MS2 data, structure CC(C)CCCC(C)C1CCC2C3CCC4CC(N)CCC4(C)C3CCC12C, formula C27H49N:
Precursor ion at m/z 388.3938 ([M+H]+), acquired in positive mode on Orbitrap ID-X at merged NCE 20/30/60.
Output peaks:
81.070  100.0% / 95.085  93.7% / 388.395  89.9%
109.101  58.6% / 67.054  48.0% / 55.054  43.9%
83.085  42.9% / 69.070  42.8% / 107.085  38.7%
149.132  35.7% / 135.117  33.2% / 121.101  32.9%
163.148  32.5% / 57.070  27.7% / 93.070  27.1%
123.117  24.6% / 111.117  19.8% / 79.054  16.2%
177.164  16.2% / 71.085  15.9%
